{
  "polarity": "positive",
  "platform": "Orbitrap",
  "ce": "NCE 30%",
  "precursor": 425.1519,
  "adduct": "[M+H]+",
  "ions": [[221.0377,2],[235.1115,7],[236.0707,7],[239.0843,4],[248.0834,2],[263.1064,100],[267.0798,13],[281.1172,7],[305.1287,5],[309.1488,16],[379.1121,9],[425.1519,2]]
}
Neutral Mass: 424.1457
Precursor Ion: C23H25N2O4S+
Fragments: 379.1121 C21H19N2O3S+, 309.1488 C20H21O3+, 305.1287 C19H17N2O2+, 281.1172 C18H17O3+, 267.0798 C12H15N2O3S+, 263.1064 C18H15O2+, 236.0707 C15H10NO2+, 235.1115 C17H15O+
Neutral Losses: C2H6O (ethanol) to 379.1121
Formula: C23H24N2O4S
Rdbe: 13
Groups: ester, lactam, methoxy, thioether, benzene ring
Name: ETHYL 5-(2-METHOXYNAPHTHALEN-1-YL)-3-OXO-7-PROPYL-2H,3H,5H-[1,3]THIAZOLO[3,2-A]PYRIMIDINE-6-CARBOXYLATE
Smiles: CCCC1=C(C(=O)OCC)C(c2c(OC)ccc3ccccc23)N2C(=O)CSC2=N1
